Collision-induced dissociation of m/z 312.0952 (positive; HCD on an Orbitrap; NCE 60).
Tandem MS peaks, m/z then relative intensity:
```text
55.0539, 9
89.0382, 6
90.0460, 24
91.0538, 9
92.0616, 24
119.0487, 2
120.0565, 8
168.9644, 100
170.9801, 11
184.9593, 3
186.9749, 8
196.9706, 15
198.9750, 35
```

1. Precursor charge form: [M+H]+
2. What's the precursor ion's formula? C15H23BrNO+
3. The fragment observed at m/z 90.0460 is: C7H6+
4. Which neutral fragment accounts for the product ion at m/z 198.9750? C7H15N
5. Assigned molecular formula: C15H22BrNO
6. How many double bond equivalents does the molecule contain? 5
7. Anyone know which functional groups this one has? methoxy; secondary amine; benzene ring; aryl bromide
8. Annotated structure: COc1ccc(Br)cc1CNC1CCCCC1C
